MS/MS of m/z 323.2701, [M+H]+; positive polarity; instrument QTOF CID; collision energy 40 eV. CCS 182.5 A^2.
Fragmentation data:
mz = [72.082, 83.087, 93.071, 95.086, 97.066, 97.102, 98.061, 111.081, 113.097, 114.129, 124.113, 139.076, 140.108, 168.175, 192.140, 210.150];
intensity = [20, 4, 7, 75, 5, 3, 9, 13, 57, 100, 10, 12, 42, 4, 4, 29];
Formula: C19H34N2O2
Smiles: N(CC(C)(C)N1CCCC(CC)C1)C(=O)C1CCOC1C(=C)C
